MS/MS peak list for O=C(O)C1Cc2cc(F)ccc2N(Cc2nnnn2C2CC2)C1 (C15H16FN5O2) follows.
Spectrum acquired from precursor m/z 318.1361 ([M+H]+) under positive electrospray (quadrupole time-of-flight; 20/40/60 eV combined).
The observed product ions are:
peak 109.046 I=5 C7H6F+ / peak 135.048 I=6 C8H6FN+ / peak 136.056 I=5 C8H7FN+ / peak 148.056 I=5 C9H7FN+ / peak 150.072 I=13 C9H9FN+ / peak 162.072 I=20 C10H9FN+ / peak 208.077 I=100 C11H11FNO2+
CCS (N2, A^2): 168.4
